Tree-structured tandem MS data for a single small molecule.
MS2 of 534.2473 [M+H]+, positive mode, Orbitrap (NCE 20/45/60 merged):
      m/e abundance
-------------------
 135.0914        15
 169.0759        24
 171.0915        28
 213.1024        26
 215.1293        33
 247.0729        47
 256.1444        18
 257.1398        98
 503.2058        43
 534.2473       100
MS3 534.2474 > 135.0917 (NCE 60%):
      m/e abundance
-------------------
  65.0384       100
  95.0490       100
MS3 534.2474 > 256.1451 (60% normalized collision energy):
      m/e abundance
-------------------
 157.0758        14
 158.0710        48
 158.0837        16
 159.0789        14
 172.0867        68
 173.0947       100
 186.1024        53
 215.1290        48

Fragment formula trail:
C30H31F3N5O+ -(C22H20F3N3O)-> C8H11N2+
Proposed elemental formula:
C30H30F3N5O
Compound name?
ILK-IN-2
Which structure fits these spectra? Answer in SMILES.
CNC(=O)CCc1cc(-c2ccc(-c3ccc(C(F)(F)F)cc3)cc2)nn1-c1ccc(N2CCNCC2)cc1
